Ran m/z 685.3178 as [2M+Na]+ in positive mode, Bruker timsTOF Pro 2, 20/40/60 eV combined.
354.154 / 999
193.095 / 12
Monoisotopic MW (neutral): 331.1644. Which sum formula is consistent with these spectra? C16H21N5O3. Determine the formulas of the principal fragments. 354.154 C16H21N5NaO3+. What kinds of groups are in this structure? amide; carbamate; benzene ring; piperidine. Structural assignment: C(C)OC(=O)NC1CCCN(C(=O)Cn2nnc3ccccc32)C1.
